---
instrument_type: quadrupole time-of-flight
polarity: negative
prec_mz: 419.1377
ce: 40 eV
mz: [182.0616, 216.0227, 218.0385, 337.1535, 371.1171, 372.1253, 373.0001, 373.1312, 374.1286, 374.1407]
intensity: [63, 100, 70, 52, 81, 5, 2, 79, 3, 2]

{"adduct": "[M+HCOO]-", "formula": "C20H23ClN2O3", "smiles": "c1cccc(Cn2cc(C(=O)NC3CCOC(C)(C)C3)ccc2=O)c1Cl"}
